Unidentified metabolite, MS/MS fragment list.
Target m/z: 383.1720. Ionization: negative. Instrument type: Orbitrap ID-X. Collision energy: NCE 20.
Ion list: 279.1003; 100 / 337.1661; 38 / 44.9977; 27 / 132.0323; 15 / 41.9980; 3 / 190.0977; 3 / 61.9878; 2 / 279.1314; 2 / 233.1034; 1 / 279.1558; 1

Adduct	[M+HCOO]-
Neutral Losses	CH2O2 (formic acid from the adduct) to 337.1661
Formula	C19H22N4O2
Smiles	c1ccccc1CCNC(=O)Nc1ccc2onc(CN(C)C)c2c1
